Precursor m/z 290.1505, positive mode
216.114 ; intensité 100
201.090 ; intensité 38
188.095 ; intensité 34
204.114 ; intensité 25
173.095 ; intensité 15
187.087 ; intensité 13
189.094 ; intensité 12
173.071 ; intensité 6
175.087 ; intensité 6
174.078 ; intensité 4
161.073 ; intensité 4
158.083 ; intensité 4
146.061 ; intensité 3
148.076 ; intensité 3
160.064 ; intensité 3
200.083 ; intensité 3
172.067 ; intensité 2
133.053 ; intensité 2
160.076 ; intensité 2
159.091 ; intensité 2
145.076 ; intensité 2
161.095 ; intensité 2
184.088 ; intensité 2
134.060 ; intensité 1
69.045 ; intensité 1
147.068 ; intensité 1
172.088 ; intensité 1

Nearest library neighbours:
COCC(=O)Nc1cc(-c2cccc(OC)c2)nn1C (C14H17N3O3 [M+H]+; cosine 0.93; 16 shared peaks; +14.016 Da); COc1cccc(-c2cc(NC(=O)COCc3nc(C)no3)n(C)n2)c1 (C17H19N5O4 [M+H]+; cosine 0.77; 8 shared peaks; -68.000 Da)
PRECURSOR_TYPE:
[M+H]+
Formula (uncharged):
C15H19N3O3
Fragment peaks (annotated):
216.114 C12H14N3O+; 204.114 C11H14N3O+; 188.095 C11H12N2O+; 187.087 C11H11N2O+; 175.087 C10H11N2O+; 174.078 C10H10N2O+; 173.071 C10H9N2O+
Proposed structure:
CCOCC(=O)Nc1cc(-c2cccc(OC)c2)nn1C
Chemical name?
2-ethoxy-N-[3-(3-methoxyphenyl)-1-methyl-1H-pyrazol-5-yl]acetamide
Which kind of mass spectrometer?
Bruker timsTOF Pro 2
Energy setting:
40 eV
Collision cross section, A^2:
174.1
